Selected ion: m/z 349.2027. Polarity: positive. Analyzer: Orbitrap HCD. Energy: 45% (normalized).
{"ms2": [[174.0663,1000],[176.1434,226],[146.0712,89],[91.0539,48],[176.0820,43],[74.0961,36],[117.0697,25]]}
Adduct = [M+H]+
Formula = C21H24N4O
Fragments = 176.1434 C12H18N+; 174.0663 C9H8N3O+; 146.0712 C8H8N3+
Smiles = Cc1nc2ccnn2c(C)c1C(=O)N1CCCC(c2ccccc2)CC1
